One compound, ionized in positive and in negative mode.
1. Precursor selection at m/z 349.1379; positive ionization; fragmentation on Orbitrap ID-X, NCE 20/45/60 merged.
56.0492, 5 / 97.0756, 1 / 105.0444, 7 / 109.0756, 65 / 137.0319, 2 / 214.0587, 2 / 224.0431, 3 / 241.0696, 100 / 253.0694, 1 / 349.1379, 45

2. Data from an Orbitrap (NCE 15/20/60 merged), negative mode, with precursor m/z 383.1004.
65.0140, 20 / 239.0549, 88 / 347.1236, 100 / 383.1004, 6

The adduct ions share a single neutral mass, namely 348.1306 from 349.1379 as [M+H]+, 348.1310 from 383.1004 as [M+Cl]-.
1. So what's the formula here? C16H15F3N6
2. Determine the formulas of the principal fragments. from the [M+H]+ precursor, 241.0696 C10H8F3N4+; 224.0431 C10H5F3N3+; 109.0756 C6H9N2+; 105.0444 C6H5N2+
3. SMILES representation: Cc1c(CNc2cc(C(F)(F)F)nc(-c3cccnc3)n2)cnn1C
